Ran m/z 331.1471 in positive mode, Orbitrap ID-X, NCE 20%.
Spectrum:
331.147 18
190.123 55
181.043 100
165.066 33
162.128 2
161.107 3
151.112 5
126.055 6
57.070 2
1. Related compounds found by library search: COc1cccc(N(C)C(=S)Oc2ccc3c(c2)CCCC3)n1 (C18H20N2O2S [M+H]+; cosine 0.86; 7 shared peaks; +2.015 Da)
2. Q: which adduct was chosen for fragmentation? [M+H]+
3. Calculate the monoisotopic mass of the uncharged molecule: 330.1402
4. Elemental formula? C18H22N2O2S
5. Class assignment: Benzene and substituted derivatives / Phenylpropanes
6. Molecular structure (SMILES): COc1cccc(N(C)C(=S)Oc2cccc(C(C)(C)C)c2)n1
7. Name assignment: Pyributicarb
